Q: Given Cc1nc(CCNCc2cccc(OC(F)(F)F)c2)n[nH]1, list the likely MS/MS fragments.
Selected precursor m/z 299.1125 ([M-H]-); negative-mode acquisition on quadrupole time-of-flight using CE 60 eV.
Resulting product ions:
intense [> 30 %]: [96.0567 [C4H6N3-]]
moderate [5–30 %]: [84.9911 [CF3O-], 95.0491 [C6H7O-], 108.0565 [C5H6N3-]]
faint [≤ 5 %]: [121.0510 [C5H5N4-]]
